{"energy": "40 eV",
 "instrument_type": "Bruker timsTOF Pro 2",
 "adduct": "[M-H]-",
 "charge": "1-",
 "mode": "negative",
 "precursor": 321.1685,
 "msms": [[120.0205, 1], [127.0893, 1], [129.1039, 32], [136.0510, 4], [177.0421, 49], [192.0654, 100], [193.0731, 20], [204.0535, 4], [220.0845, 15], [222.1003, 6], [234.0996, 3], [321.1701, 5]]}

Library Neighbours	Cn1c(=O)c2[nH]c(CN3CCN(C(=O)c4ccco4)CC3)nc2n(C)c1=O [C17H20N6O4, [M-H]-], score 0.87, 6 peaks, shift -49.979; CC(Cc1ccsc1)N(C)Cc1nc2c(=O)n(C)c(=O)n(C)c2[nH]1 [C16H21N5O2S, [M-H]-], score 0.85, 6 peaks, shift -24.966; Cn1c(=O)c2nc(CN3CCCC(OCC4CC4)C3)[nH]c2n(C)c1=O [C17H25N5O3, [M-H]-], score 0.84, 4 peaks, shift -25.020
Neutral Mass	322.1753
Formula	C14H22N6O3
Fragments	222.1003 C9H12N5O2-, 220.0845 C9H10N5O2-, 193.0731 C8H9N4O2-, 177.0421 C7H5N4O2-, 129.1039 C6H13N2O-
Smiles	N(C)(CC(=O)NC(C)C)Cc1nc2c(=O)n(C)c(=O)n(C)c2[nH]1
Name	2-{[(1,3-dimethyl-2,6-dioxo-2,3,6,9-tetrahydro-1H-purin-8-yl)methyl](methyl)amino}-N-(propan-2-yl)acetamide
